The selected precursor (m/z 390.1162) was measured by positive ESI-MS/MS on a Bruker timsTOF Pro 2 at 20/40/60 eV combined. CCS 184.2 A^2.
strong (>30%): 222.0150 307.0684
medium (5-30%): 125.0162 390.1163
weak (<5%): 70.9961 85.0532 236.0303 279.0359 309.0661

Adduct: [M+H]+
Formula: C18H20ClN5OS
Name: 4-({2-[(4-chlorophenyl)methyl]-1,3-thiazol-4-yl}methyl)-3-(1-methyl-1H-1,2,4-triazol-5-yl)morpholine
Smiles: Cn1ncnc1C1COCCN1Cc1csc(Cc2ccc(Cl)cc2)n1
